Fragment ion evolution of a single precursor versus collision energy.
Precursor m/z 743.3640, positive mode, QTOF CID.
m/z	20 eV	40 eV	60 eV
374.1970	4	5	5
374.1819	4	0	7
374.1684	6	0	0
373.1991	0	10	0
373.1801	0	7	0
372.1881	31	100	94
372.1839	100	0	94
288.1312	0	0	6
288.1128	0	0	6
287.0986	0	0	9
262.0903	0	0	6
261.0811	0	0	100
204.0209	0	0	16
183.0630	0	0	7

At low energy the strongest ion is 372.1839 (C19H26N5OS+), but at high energy 261.0811 (C12H13N4OS+) outgrows it.
adduct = [2M+H]+
formula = C19H25N5OS
smiles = O=C(c1csc(Nc2ccccn2)n1)N1CCCN(CC2CCC2)CC1
